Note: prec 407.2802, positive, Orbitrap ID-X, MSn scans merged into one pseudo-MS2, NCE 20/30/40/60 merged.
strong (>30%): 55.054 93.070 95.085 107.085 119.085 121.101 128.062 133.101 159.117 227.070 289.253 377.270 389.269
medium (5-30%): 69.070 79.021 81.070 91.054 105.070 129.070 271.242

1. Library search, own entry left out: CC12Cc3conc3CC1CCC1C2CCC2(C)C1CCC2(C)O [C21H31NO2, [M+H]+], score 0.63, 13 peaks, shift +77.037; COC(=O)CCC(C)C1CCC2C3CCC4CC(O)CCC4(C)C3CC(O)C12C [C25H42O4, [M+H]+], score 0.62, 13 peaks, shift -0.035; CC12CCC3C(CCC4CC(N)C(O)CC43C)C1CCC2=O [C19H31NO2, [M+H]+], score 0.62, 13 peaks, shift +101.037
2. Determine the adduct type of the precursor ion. [M+H-2H2O]+
3. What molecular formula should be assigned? C24H42O7
4. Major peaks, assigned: 389.269 C24H37O4+, 289.253 C20H33O+, 159.117 C12H15+
5. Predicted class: Diterpenoids
6. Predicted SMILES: CC(CCOC(=O)CCC(=O)O)CCC1(C)C(C)CCC2(C)C1CC(O)C(O)C2(C)O
